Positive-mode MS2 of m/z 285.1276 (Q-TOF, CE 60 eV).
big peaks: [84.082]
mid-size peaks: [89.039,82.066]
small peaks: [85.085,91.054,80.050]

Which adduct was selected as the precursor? [M+H]+
Formula: C13H20N2O3S
Q: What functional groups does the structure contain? methoxy, secondary amine, sulfonamide, benzene ring, piperidine
Annotation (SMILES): COCc1cccc(S(=O)(=O)NC2CCCNC2)c1
